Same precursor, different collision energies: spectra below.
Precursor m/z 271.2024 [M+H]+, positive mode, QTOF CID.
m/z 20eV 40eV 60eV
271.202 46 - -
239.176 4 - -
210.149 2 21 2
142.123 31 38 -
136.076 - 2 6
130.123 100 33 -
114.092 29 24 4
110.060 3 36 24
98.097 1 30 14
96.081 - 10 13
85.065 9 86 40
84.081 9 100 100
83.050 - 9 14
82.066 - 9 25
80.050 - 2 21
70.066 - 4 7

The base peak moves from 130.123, C7H16NO+, at the lowest energy to 84.081, C5H10N+, at the highest.
What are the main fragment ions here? 210.149 C12H20NO2+, 142.123 C8H16NO+, 130.123 C7H16NO+, 114.092 C6H12NO+, 110.060 C6H8NO+, 98.097 C6H12N+, 96.081 C6H10N+, 85.065 C5H9O+
Candidate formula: C14H26N2O3
Structure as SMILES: CCOC1CCCN(C(=O)C2(OC)CCNCC2)C1
